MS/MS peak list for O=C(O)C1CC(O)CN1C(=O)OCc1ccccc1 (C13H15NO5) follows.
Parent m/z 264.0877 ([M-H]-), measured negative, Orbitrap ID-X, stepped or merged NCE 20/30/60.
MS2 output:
m/z 57.0340 | 5 (C3H5O-); 66.0343 | 40 (C4H4N-); 71.0132 | 3 (C3H3O2-); 84.0084 | 17 (C3H2NO2-); 84.0448 | 47 (C4H6NO-); 107.0495 | 4 (C7H7O-); 112.0397 | 30 (C5H6NO2-); 130.0501 | 7 (C5H8NO3-); 156.0294 | 100 (C6H6NO4-); 264.0867 | 19 (C13H14NO5-).
